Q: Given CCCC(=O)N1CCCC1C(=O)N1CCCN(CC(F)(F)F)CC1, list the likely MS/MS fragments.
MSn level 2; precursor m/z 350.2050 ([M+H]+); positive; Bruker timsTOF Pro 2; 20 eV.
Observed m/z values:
70.066:11% C4H8N+; 140.108:67% C8H14NO+; 168.103:100% C9H14NO2+; 280.164:2% C12H21F3N3O+; 350.205:28% C16H27F3N3O2+
Collision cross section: 171.6
